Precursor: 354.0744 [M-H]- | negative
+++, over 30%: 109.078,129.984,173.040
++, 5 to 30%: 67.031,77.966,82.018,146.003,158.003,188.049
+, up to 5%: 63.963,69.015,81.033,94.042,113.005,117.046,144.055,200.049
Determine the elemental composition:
C12H16F3N3O4S
Elucidated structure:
CC(C)n1cnc(S(=O)(=O)N2CC(C(=O)O)C(C(F)(F)F)C2)c1
Instrument:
Bruker timsTOF Pro 2
Collision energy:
60 eV
Collision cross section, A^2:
166.7
